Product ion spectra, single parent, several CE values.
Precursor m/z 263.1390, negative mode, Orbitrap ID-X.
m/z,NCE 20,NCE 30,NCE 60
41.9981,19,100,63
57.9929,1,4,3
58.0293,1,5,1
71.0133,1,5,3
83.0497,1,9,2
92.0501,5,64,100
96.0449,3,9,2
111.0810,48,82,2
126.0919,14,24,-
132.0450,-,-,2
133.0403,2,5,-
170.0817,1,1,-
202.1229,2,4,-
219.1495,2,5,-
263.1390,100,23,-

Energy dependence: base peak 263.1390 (C14H19N2O3-) at low CE -> 92.0501 (C6H6N-) at high CE.
Question: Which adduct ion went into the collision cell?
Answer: [M-H]-
Question: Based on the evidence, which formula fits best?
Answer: C14H20N2O3
Question: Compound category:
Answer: Benzenoids > Benzene and substituted derivatives
Question: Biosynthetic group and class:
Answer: Amino acids and Peptides / Small peptides
Question: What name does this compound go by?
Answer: Vorinostat
Question: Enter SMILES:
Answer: O=C(CCCCCCC(=O)Nc1ccccc1)NO
